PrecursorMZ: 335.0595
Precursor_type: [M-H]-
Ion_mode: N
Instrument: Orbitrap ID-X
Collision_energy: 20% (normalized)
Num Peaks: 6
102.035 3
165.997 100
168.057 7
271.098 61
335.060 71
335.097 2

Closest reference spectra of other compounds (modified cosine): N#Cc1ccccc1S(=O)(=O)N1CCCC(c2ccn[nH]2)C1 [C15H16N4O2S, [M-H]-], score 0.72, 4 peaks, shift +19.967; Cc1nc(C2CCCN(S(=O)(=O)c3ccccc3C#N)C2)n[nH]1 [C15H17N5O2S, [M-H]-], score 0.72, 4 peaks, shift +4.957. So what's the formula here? C17H12N4O2S. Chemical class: Benzenoids > Benzene and substituted derivatives > Sulfanilides. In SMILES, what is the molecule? Cc1ccc(NS(=O)(=O)c2cccc(C#N)c2)c2[nH]cc(C#N)c12.
